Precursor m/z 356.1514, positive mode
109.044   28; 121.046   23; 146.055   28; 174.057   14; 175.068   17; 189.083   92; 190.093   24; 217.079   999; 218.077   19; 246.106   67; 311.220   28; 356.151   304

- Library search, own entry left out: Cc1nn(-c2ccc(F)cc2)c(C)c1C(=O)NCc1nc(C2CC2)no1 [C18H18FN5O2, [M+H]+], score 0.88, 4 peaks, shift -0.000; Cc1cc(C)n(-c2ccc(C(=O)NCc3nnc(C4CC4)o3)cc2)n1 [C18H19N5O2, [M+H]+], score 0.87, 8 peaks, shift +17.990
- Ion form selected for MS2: [M+H]+
- State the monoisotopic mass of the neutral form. 355.1445
- Elemental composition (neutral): C18H18FN5O2
- Which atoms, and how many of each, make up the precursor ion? C18H19FN5O2+
- Fragment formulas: 246.106 C13H13FN3O+; 217.079 C12H10FN2O+
- Compound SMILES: Cc1cc(C)n(-c2ccc(C(=O)NCc3nnc(C4CC4)o3)cc2F)n1
- MS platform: Bruker timsTOF Pro 2
- Collision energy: 20/40 eV combined
- CCS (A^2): 266.9
